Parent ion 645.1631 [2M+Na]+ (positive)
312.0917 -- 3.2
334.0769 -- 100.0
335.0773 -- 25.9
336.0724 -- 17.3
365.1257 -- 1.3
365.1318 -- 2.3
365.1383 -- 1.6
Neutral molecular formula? C12H17N5OS2
MS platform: Bruker timsTOF Pro 2
Collision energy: stepped 20/40/60 eV
CCS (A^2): 248.9
